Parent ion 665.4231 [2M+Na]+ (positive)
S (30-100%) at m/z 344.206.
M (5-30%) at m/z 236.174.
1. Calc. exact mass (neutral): 321.2165
2. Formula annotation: C16H27N5O2
3. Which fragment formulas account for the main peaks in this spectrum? 344.206 C16H27N5NaO2+; 236.174 C11H23N3NaO+
4. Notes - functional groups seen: amide, tertiary amine, piperazine, morpholine, pyrazole
5. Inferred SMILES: CCN1CCOC(CN2CCN(C(=O)Cc3ccn[nH]3)CC2)C1
6. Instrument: Bruker timsTOF Pro 2
7. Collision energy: 60 eV
8. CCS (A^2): 260.9
